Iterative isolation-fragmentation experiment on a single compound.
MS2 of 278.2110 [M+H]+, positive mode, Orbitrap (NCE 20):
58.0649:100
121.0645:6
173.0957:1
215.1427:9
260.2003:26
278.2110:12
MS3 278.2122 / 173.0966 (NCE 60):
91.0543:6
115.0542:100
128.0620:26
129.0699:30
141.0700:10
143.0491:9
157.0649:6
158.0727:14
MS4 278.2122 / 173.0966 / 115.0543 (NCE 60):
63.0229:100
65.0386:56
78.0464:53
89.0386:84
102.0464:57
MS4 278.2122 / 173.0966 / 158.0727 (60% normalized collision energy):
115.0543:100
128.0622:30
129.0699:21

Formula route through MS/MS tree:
C17H28NO2+, minus C5H15NO gives C12H13O+, minus C3H6O gives C9H7+
C17H28NO2+, minus C5H15NO gives C12H13O+, minus CH3 gives C11H10O+
What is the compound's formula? C17H27NO2. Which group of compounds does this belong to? Anisoles. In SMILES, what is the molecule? COc1ccc(C(CN(C)C)C2(O)CCCCC2)cc1. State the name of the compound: venlafaxine.
